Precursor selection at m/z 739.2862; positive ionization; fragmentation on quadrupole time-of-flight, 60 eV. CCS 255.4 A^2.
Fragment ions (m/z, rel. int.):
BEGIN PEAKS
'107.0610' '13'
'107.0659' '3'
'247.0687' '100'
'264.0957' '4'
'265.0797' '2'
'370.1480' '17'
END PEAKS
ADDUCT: [2M+H]+
NEUTRAL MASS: 369.1401
FORMULA: C19H17F2N5O
RDBE: 13
SMILES: C1c2cn[nH]c2CCN1C(=O)c1nn(-c2ccc(F)c(F)c2)c2c1CCC2
